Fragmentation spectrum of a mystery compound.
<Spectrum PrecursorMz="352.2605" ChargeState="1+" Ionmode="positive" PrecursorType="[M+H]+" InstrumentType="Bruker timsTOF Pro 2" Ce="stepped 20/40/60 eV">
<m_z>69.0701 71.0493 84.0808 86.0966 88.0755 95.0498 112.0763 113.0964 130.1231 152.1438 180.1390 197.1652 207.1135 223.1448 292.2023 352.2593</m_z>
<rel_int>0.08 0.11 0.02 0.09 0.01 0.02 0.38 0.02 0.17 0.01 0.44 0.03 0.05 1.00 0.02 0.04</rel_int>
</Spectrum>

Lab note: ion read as [M+H]+, so M = 352.2605 - 1.0073 = 351.2532 Da.
Accurate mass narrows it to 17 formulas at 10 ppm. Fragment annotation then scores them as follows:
C12H33N9OS +1.0 ppm, 81%
C19H33N3O3 +2.9 ppm, 100%
C14H34ClN7O +5.4 ppm, 64%
C13H34N7O2P +5.9 ppm, 39%
C24H33NO -8.5 ppm, 55%
The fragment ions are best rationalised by C19H33N3O3 (delta +2.9 ppm, RDBE 5).
Consistent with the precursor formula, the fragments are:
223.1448 C12H19N2O2+, loss of C7H15NO
180.1390 C11H18NO+, loss of C8H16N2O2
130.1231 C7H16NO+, loss of C12H18N2O2
112.0763 C6H10NO+, loss of C13H24N2O2
86.0966 C5H12N+, loss of C14H22N2O3
71.0493 C4H7O+, loss of C15H27N3O2
69.0701 C5H9+, loss of C14H25N3O3
These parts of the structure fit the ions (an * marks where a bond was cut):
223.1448 *C(=O)NC1CCC(C(=O)N2CCCCC2)C1
180.1390 *C1CCC(C(=O)N2CCCCC2)C1
130.1231 *NC1CC1(C)OC(C)C
112.0763 *C(=O)N1CCCCC1
Verdict: 3-[(1RS,2SR)-2-methyl-2-(propan-2-yloxy)cyclopropyl]-1-[(1S,3R)-3-(piperidine-1-carbonyl)cyclopentyl]urea, formula C19H33N3O3, SMILES CC(C)OC1(C)CC1NC(=O)NC1CCC(C(=O)N2CCCCC2)C1.
